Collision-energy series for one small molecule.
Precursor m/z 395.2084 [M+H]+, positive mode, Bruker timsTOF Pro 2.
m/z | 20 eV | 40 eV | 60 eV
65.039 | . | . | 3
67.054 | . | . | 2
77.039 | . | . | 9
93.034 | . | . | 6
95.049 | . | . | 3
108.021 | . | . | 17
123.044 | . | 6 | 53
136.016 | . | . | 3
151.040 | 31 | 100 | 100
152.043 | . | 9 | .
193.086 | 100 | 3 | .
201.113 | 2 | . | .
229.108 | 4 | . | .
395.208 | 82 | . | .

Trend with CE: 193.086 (C11H13O3+) dominant early, 151.040 (C8H7O3+) dominant late.
Question: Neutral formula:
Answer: C22H26N4O3
Question: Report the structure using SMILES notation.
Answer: COc1cc(C(=O)N2CCC(c3nnc4ccccn34)CC2)ccc1OC(C)C
